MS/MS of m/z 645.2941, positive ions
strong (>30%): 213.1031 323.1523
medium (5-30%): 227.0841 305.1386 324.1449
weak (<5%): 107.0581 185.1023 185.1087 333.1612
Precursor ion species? [2M+H]+. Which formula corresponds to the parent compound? C18H18N4O2. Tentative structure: C(=O)(Nc1cnccc1O)c1ccc(Cn2nc(C)cc2C)cc1. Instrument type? Bruker timsTOF Pro 2. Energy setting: 40 eV. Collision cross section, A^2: 241.3.
